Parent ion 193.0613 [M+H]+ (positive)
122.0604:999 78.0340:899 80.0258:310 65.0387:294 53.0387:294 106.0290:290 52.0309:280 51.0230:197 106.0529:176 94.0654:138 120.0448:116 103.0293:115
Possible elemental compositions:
C9H8N2O3 (+2.8 ppm), C6H9FN2O4 (-3.2 ppm), C7H10F2N2S (+3.9 ppm)
Q: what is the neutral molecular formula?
C9H8N2O3
Peak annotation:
106.0529 C6H6N2+; 103.0293 C6H3N2+
The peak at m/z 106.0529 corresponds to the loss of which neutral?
C3H3O3
Unsaturation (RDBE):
7
Please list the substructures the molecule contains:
carboxylic acid; methoxy; pyridine; pyrazole
Assigned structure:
COc1ccc2c(C(=O)O)cnn2c1
Instrument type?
Orbitrap ID-X
CE:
NCE 60
